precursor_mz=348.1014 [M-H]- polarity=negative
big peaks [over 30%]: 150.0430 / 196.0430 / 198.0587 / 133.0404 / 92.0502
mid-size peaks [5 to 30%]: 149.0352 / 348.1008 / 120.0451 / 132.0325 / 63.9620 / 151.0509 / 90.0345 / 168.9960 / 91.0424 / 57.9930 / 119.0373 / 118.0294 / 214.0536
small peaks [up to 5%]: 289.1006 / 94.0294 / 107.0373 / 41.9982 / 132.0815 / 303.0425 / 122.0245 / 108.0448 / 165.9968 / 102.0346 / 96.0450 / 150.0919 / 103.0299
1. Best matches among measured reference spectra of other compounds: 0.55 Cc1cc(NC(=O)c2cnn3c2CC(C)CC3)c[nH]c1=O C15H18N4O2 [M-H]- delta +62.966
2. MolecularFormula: C16H19N3O4S
3. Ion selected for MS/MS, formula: C16H18N3O4S-
4. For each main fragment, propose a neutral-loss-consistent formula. 198.0587 C9H12NO2S-; 196.0430 C9H10NO2S-; 150.0430 C7H6N2O2-; 133.0404 C7H5N2O-; 92.0502 C6H6N-
5. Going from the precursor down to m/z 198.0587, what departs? C7H6N2O2
6. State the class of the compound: Benzenoids > Benzene and substituted derivatives > Benzenesulfonamides
7. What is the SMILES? CN(C)Cc1ccc(S(=O)(=O)n2ccc(C=CC(=O)NO)c2)cc1
8. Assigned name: Resminostat
9. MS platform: Orbitrap ID-X
10. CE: merged NCE 15/20/60
